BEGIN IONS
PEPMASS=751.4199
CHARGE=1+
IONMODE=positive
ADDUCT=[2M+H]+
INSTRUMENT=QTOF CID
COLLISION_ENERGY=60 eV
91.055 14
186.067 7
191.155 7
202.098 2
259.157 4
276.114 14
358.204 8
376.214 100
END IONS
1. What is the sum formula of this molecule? C22H25N5O
2. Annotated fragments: 376.214 C22H26N5O+; 358.204 C22H24N5+; 91.055 C7H7+
3. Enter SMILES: Cc1ccc(-n2cnnc2)c(C(=O)N2CCN(Cc3ccccc3)C(C)C2)c1
